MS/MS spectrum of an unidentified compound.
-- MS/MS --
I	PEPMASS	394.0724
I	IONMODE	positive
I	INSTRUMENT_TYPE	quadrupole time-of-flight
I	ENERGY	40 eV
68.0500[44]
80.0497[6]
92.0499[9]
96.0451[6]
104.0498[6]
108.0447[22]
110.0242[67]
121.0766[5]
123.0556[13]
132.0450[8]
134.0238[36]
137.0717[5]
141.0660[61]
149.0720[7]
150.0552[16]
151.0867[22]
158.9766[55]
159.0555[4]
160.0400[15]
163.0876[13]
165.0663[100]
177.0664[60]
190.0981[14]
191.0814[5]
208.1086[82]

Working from [M+H]+: M = 394.0724 - 1.0073 = 393.0651 Da.
How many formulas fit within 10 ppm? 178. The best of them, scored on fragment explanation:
C13H14ClF2N5O5 -0.1 ppm, 100%
C12H14F2N5O6P +0.4 ppm, 100%
C18H17Cl2N3O3 +1.1 ppm, 100%
C17H17ClN3O4P +1.5 ppm, 100%
Equal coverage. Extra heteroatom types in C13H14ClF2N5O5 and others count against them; C18H17Cl2N3O3 stands (+1.1 ppm, RDBE 11).
Main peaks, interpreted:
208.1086 C10H14N3O2+, loss of C8H4Cl2O
177.0664 C9H9N2O2+, loss of C9H9Cl2NO
165.0663 C8H9N2O2+, loss of C10H9Cl2NO
158.9766 C7H5Cl2+, loss of C11H13N3O3
141.0660 C6H9N2O2+, loss of C12H9Cl2NO
134.0238 C7H4NO2+, loss of C11H14Cl2N2O
110.0242 C5H4NO2+, loss of C13H14Cl2N2O
108.0447 C6H6NO+, loss of C12H12Cl2N2O2
68.0500 C4H6N+, loss of C14H12Cl2N2O3
Pieces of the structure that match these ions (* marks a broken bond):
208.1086 *N1CC2CC1C2c1ocnc1C(=O)NC
158.9766 *Cc1ccc(Cl)cc1Cl
141.0660 *C(*)c1ocnc1C(=O)NC
108.0447 *C(=O)N1CC2CC1C2*
Our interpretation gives 5-{2-[2-(2,4-dichlorophenyl)acetyl]-2-azabicyclo[2.1.1]hexan-5-yl}-N-methyl-1,3-oxazole-4-carboxamide (C18H17Cl2N3O3): CNC(=O)c1ncoc1C1C2CC1N(C(=O)Cc1ccc(Cl)cc1Cl)C2
FYI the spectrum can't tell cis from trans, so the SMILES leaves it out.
